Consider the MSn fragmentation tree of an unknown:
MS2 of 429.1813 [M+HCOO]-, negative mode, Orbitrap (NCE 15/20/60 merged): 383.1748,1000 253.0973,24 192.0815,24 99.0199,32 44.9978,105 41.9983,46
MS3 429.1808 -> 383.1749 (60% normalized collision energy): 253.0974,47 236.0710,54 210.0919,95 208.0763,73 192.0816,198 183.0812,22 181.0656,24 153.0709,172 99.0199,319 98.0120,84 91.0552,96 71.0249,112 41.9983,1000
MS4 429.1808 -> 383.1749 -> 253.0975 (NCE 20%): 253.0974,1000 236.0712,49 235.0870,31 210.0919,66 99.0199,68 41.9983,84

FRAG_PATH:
C26H25N2O4- -(CH2O2)-> C25H23N2O2- -(C10H10)-> C15H13N2O2-
Formula: C25H24N2O2
Smiles: O=C(CNC(=O)c1ccc(-c2ccccc2)cc1)NC1CCCc2ccccc21
